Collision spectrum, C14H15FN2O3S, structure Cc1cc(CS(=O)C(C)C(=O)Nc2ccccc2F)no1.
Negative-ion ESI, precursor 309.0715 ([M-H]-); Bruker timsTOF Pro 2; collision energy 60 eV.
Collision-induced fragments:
-----
90.035 / 18
110.041 / 100
-----
CCS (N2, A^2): 168.3
